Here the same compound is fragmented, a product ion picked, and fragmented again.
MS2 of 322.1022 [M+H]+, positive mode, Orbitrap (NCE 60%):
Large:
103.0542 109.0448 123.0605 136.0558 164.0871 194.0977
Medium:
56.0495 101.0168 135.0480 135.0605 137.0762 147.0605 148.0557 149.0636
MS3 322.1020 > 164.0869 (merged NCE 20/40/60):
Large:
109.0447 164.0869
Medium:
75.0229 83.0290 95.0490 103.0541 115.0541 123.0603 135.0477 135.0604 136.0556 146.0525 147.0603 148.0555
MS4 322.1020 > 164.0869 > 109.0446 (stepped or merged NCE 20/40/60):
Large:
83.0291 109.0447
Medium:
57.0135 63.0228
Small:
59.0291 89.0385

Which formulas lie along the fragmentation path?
C15H17FN3O2S+ -(C5H6N2O2S)-> C10H11FN+ -(C3H5N)-> C7H6F+
FORMULA	C15H16FN3O2S
SMILES	O=C(CN1CCOC(c2cccc(F)c2)C1)Nc1nccs1
